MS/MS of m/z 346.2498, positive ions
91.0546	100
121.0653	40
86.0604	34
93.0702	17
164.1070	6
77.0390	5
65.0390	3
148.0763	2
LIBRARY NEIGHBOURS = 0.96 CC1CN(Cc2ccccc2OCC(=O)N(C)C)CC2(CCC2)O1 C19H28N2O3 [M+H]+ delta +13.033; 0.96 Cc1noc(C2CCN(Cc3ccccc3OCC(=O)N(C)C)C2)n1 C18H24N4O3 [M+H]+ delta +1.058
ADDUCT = [M+H]+
NEUTRAL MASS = 345.2416
CANDIDATE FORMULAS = C17H32FN3O3 (-0.7 ppm), C20H31N3O2 (+2.6 ppm), C15H31F4N3O (+6.4 ppm); 14 CHNOPSFCl formulas within 10 ppm
FORMULA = C20H31N3O2
FRAGMENTS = 164.1070 C10H14NO+, 121.0653 C8H9O+, 93.0702 C7H9+, 91.0546 C7H7+, 86.0604 C4H8NO+, 77.0390 C6H5+
GROUPS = amide; secondary amine; tertiary amine; benzene ring; piperidine; pyrrolidine
NAME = N,N-dimethyl-2-[2-({3-methyl-2,8-diazaspiro[4.5]decan-2-yl}methyl)phenoxy]acetamide
SMILES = CC1CC2(CCNCC2)CN1Cc1ccccc1OCC(=O)N(C)C
INSTRUMENT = Bruker timsTOF Pro 2
COLLISION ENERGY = 60 eV
CCS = 182.2
